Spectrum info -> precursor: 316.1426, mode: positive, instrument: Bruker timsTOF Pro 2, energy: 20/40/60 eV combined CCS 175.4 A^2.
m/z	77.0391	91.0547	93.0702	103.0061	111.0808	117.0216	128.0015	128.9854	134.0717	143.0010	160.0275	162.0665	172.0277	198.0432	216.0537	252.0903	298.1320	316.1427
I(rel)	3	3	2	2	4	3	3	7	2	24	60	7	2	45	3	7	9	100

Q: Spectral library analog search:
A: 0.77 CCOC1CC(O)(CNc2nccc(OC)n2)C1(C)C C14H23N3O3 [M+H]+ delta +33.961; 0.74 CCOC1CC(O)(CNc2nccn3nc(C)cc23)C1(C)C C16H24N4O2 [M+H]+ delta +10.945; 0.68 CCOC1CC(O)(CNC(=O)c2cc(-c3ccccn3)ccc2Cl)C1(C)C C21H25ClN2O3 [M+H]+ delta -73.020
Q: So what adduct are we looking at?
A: [M+H]+
Q: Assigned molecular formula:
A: C14H22ClN3O3
Q: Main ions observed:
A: 298.1320 C14H21ClN3O2+; 198.0432 C8H9ClN3O+; 162.0665 C8H8N3O+; 160.0275 C5H7ClN3O+; 143.0010 C5H4ClN2O+
Q: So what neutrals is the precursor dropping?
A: H2O (water) to 298.1320
Q: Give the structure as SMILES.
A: CCOC1CC(O)(CNc2nc(OC)ncc2Cl)C1(C)C
